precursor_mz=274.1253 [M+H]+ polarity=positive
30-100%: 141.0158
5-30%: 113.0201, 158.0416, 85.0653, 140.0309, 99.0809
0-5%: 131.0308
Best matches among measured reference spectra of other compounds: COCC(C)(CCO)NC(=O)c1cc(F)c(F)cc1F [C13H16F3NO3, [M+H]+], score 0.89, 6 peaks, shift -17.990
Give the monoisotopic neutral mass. 273.1176
Formula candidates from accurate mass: C13H17F2NO3 (+1.4 ppm), C8H18ClF2N5O (+4.5 ppm), C13H20FNO2S (-6.8 ppm); 20 CHNOPSFCl formulas within 10 ppm
Formula: C13H17F2NO3
Fragment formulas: 158.0416 C7H6F2NO+, 141.0158 C7H3F2O+, 140.0309 C7H4F2N+, 113.0201 C6H3F2+, 99.0809 C6H11O+, 85.0653 C5H9O+
Predicted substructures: amide, alcohol, methoxy, benzene ring, aryl fluoride
In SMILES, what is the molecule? O=C(NC(C)(CCO)COC)c1ccc(F)c(F)c1
Instrument: Bruker timsTOF Pro 2
Which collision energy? 40 eV
Collision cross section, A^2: 156.2
